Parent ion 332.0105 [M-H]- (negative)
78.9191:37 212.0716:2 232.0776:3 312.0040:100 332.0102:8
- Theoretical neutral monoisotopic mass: 333.0176
- Proposed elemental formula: C13H14BrF2NO2
- State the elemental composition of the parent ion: C13H13BrF2NO2-
- Key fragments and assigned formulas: 312.0040 C13H12BrFNO2-, 78.9191 Br-
- Neutral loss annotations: FH (hydrogen fluoride) to 312.0040
- Fingerprint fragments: 78.9191 = bromide
- Groups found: amide, benzene ring, aryl fluoride, aryl bromide
- Which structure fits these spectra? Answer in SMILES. O=C(CCC1CCOC1)Nc1cc(Br)c(F)cc1F
- Name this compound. N-(5-bromo-2,4-difluorophenyl)-3-(oxolan-3-yl)propanamide
- Instrument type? Bruker timsTOF Pro 2
- Collision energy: stepped 20/40/60 eV
- CCS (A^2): 166.5
